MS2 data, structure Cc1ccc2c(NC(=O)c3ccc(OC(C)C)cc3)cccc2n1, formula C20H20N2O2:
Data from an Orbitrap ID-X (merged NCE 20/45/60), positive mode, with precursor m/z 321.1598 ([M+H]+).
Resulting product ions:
321.1598 <100> "C20H21N2O2+"; 121.0281 <61> "C7H5O2+"; 279.1130 <40> "C17H15N2O2+"; 159.0915 <32> "C10H11N2+"; 185.0962 <22>; 160.0756 <19> "C10H10NO+"; 109.0758 <13>; 158.0837 <11> "C10H10N2+"; 170.0726 <6>; 110.0600 <4> "C6H8NO+"; 185.0709 <3> "C11H9N2O+"; 154.0773 <3>
